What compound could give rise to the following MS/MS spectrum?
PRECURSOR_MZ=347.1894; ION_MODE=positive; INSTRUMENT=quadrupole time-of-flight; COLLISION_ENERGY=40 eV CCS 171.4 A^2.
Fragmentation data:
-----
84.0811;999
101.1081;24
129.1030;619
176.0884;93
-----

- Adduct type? [M+H]+
- what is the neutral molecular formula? C18H23FN4O2
- Output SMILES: c1c(CCNC(=O)NC2CCCCNC2=O)c2ccc(F)cc2n1C
- Can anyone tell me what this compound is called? 3-[2-(6-fluoro-1-methyl-1H-indol-3-yl)ethyl]-1-(2-oxoazepan-3-yl)urea
